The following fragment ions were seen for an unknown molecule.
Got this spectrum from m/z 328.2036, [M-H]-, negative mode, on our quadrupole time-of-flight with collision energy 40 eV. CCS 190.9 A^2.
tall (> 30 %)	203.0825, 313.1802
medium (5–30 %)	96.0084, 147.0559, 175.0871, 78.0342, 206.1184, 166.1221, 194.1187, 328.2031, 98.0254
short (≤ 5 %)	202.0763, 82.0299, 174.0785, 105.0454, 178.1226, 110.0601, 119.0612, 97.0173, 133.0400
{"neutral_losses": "CH3 (a methyl radical) to 313.1802", "formula": "C19H27N3O2", "name": "1-(4-methylcyclohexyl)-5-oxo-N-[1-(pyridin-4-yl)ethyl]pyrrolidine-3-carboxamide", "smiles": "CC1CCC(N2CC(C(=O)NC(C)c3ccncc3)CC2=O)CC1"}
